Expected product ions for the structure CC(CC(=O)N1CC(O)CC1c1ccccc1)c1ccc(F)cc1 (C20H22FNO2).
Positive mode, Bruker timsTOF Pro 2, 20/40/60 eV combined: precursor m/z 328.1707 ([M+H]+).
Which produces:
dominant (>30%) at m/z 103.0547 [C8H7+], 123.0611 [C8H8F+], 129.0703 [C10H9+], 146.0969 [C10H12N+], 328.1716 [C20H23FNO2+].
intermediate (5-30%) at m/z 77.0387 [C6H5+], 86.0602 [C4H8NO+], 109.0452 [C7H6F+], 128.0625 [C10H8+].
minor (<5%) at m/z 91.0547 [C7H7+], 127.0547 [C10H7+], 224.1090 [C12H15FNO2+].
Collision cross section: 173.4
